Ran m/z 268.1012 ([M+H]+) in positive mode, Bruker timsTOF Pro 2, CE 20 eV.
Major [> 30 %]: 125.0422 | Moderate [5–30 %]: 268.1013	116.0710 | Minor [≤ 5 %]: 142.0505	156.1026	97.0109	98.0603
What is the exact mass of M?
267.0929
Which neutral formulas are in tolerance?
C10H18FNO4S (-0.5 ppm), C13H17NO3S (+3.8 ppm), C10H16ClF2N3O (-4.0 ppm), C14H10FN5 (+7.1 ppm); 18 CHNOPSFCl formulas within 10 ppm
Neutral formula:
C13H17NO3S
Elemental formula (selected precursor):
C13H18NO3S+
Please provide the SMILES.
CC(C)(C(=O)N1CCC(C(=O)O)C1)c1cccs1
What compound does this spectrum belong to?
1-[2-methyl-2-(thiophen-2-yl)propanoyl]pyrrolidine-3-carboxylic acid
